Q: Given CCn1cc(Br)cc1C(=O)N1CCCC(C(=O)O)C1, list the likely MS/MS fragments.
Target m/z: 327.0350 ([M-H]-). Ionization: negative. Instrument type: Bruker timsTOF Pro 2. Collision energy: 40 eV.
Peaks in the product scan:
Big peaks [30-100%]	143.9452 255.0132
Mid-size peaks [5-30%]	78.9183 186.9517
Small peaks [0-5%]	171.9771
CCS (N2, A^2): 177.8
